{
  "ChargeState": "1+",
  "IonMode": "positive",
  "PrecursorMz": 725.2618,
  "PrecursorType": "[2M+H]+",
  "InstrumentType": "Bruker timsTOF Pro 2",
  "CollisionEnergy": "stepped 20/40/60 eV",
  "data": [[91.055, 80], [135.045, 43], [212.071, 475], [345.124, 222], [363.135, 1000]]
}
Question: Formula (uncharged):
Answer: C21H18N2O4
Question: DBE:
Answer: 14
Question: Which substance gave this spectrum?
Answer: 3-{[(1-benzyl-2-oxo-1,2-dihydropyridin-3-yl)formamido]methyl}benzoic acid
Question: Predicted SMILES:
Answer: O=C(O)c1cccc(CNC(=O)c2cccn(Cc3ccccc3)c2=O)c1
